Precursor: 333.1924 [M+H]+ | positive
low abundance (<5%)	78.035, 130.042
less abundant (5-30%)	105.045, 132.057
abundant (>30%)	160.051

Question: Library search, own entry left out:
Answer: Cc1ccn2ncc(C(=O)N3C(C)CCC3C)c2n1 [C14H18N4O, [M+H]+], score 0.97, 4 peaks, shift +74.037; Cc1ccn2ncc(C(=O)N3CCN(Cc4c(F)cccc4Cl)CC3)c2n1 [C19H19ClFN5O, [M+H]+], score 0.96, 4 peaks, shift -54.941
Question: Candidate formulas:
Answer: C17H24N4O3 (+0.9 ppm), C12H25ClN8O (+3.4 ppm), C16H29ClN2O3 (-4.7 ppm), C15H23F3N4O (+8.2 ppm); 25 CHNOPSFCl formulas within 10 ppm
Question: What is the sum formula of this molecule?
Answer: C17H24N4O3
Question: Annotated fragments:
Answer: 160.051 C8H6N3O+; 132.057 C7H6N3+
Question: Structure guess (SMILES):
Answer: Cc1ccn2ncc(C(=O)NCC(C)(C)C3(O)CCOCC3)c2n1
Question: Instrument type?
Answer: Bruker timsTOF Pro 2
Question: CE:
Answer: 60 eV
Question: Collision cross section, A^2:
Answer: 180.6
